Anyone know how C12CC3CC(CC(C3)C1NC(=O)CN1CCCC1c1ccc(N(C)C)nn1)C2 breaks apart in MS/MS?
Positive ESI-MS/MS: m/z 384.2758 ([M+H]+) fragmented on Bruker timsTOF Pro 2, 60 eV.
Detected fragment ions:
93.071 116
107.086 106
135.117 999
164.119 199
174.104 237
176.119 732
177.117 195
205.146 182
CCS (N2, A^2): 202.2
